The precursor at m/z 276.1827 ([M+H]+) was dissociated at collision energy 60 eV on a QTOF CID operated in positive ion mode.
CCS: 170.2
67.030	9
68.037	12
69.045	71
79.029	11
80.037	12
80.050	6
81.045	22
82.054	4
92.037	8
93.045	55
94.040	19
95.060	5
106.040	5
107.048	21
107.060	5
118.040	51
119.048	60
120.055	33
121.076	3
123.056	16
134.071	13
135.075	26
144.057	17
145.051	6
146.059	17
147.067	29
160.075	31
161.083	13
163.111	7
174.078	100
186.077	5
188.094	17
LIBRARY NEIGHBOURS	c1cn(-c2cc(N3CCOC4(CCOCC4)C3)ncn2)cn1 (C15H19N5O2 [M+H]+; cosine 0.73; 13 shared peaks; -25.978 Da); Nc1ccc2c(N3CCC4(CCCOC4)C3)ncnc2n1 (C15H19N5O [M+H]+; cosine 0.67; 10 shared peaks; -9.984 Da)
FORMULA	C14H21N5O
GROUPS	methoxy, imidazole, pyrimidine
SMILES	COCCN(CC(C)C)c1cc(-n2ccnc2)ncn1
